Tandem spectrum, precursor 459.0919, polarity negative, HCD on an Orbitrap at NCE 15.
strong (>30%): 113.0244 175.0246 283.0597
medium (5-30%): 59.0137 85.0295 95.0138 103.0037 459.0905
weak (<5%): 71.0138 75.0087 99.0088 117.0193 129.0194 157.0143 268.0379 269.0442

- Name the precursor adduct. [M-H]-
- Which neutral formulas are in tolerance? C11H21F5N6O4S2 (+1.3 ppm), C16H21FN6O5S2 (-1.5 ppm), C15H29Cl2F3N2O2S2 (-1.7 ppm), C14H21ClF3N6O4P (-2.3 ppm), C22H20O11 (-3.0 ppm); 198 CHNOPSFCl formulas within 5 ppm
- Neutral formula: C22H20O11
- Peak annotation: 283.0597 C16H11O5-, 175.0246 C6H7O6-, 113.0244 C5H5O3-, 95.0138 C5H3O2-, 85.0295 C4H5O2-
- So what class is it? Phenylpropanoids and polyketides > Flavonoids > Flavonoid glycosides
- Which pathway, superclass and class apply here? Shikimates and Phenylpropanoids > Flavonoids > Flavones
- Deduced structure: COc1c(OC2OC(C(=O)O)C(O)C(O)C2O)cc(O)c2c(=O)cc(-c3ccccc3)oc12
- Which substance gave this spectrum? Wogonoside
